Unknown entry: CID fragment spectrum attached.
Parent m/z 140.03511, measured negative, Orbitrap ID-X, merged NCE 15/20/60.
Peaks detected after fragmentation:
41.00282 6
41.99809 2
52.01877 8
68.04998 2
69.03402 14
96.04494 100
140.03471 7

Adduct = [M-H]-
Formula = C6H7NO3
Groups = carboxylic acid
Smiles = CCc1ncoc1C(=O)O
Name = 4-ETHYL-1,3-OXAZOLE-5-CARBOXYLIC ACID
